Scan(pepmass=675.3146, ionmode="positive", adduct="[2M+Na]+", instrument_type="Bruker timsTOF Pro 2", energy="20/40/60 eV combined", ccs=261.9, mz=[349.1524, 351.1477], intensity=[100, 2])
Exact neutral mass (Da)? 326.1630
Empirical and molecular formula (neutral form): C19H22N2O3
